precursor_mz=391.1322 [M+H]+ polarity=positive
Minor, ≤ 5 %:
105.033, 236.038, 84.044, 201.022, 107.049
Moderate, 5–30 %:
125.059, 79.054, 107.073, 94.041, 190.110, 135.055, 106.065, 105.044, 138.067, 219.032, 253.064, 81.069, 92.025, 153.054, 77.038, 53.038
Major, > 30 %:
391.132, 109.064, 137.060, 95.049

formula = C19H22N2O5S
precursor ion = C19H23N2O5S+
groups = lactam; methoxy; sulfonamide; benzene ring
smiles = COc1ccc(OC)c(S(=O)(=O)NCC2CC(=O)N(c3ccccc3)C2)c1
instrument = Orbitrap ID-X
collision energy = merged NCE 20/30/60
